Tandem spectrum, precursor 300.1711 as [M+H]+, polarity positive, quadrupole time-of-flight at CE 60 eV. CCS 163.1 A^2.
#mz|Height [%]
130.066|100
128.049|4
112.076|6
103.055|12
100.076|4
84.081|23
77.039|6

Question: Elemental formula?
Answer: C17H21N3O2
Question: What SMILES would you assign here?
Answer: C(CC(=O)N1CCCC(C(N)=O)C1)c1c[nH]c2ccccc12
